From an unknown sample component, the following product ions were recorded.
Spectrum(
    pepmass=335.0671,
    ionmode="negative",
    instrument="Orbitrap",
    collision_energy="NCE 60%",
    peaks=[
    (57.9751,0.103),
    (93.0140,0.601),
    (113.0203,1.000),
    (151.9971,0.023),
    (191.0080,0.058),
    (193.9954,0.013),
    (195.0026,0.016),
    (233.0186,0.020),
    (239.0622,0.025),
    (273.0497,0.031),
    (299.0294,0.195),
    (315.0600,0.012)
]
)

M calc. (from [M-H]-): 335.0671 + 1.0073 = 336.0744 Da
Taking C16H14F2N2O2S from the 52 candidates at 5 ppm (-0.1 ppm error, RDBE 10).
Explained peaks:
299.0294 C15H8FN2O2S-, loss of CH5F
273.0497 C14H10FN2OS-, loss of C2H3FO
191.0080 C9H4FN2S-, loss of C7H9FO2
113.0203 C6H3F2-, loss of C10H10N2O2S
93.0140 C6H2F-, loss of C10H11FN2O2S
Here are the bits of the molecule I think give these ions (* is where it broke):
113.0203 *c1c(F)cccc1F
The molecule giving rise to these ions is CC1(C)CC(=O)c2sc(NC(=O)c3c(F)cccc3F)nc2C1 (C16H14F2N2O2S).
